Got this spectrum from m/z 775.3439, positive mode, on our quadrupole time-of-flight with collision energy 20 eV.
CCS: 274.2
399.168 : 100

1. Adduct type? [2M+Na]+
2. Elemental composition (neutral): C23H24N2O3
3. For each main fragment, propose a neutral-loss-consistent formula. 399.168 C23H24N2NaO3+
